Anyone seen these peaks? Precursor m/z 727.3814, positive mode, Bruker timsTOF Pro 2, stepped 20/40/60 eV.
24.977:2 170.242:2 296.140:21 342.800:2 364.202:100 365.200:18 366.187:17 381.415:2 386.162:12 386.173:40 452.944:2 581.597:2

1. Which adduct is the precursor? [2M+H]+
2. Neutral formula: C20H29NO3S
3. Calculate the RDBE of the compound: 7
4. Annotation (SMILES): O=C(CCS(=O)(=O)C1CCCC1)NC1CCC(c2ccccc2)CC1
